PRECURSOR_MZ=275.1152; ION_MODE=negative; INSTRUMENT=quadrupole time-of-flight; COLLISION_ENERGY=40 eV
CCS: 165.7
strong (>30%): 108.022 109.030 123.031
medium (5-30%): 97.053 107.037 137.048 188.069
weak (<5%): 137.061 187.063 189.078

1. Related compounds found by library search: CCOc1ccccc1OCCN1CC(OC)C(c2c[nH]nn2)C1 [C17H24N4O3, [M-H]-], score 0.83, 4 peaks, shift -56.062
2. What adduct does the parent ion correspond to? [M-H]-
3. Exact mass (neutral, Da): 276.1222
4. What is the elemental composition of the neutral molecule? C13H16N4O3
5. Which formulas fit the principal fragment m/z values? 137.048 C5H5N4O-; 123.031 C4H3N4O-; 109.030 C6H5O2-; 108.022 C4H2N3O-; 107.037 C4H3N4-
6. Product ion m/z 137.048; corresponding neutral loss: C8H10O2
7. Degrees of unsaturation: 8
8. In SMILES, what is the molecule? CCOc1ccccc1OCC(=O)Nc1n[nH]c(C)n1
9. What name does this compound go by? 2-(2-ethoxyphenoxy)-N-(5-methyl-1H-1,2,4-triazol-3-yl)acetamide
